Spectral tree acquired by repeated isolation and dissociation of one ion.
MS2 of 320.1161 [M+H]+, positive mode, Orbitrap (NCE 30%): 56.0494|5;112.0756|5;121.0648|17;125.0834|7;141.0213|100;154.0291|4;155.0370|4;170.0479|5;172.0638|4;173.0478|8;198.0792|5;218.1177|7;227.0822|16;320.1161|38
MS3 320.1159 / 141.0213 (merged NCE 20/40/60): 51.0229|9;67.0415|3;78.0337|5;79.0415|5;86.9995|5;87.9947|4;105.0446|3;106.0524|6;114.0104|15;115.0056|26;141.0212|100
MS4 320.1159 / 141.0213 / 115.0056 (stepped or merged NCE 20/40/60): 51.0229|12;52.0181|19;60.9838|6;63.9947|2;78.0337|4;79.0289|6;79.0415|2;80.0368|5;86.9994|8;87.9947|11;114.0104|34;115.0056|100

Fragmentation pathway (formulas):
C16H19ClN3O2+, minus C10H13NO2 gives C6H6ClN2+, minus C2H2 gives C4H4ClN2+
Question: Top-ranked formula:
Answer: C16H18ClN3O2
Question: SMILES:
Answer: CC(Oc1ccccc1)C(=O)N1CC(Cn2cc(Cl)cn2)C1
Question: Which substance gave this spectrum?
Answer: 1-{3-[(4-chloro-1H-pyrazol-1-yl)methyl]azetidin-1-yl}-2-phenoxypropan-1-one
